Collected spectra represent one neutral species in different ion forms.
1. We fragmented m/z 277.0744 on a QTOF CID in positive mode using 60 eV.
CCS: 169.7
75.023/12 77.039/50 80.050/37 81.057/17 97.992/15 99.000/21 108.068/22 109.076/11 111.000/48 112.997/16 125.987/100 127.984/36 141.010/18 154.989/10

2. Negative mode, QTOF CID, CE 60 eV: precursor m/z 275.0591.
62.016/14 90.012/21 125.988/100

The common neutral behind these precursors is 276.0671 from 277.0744 as [M+H]+, 276.0664 from 275.0591 as [M-H]-.
1. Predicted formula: C14H13ClN2O2
2. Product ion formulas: from the [M+H]+ precursor, 125.987 C6H3ClO+, 111.000 C6H4Cl+, 108.068 C6H8N2+, 80.050 C5H6N+, 77.039 C6H5+
3. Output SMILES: c1(OC)cc(Cl)cc(C(=O)Nc2cncc(C)c2)c1
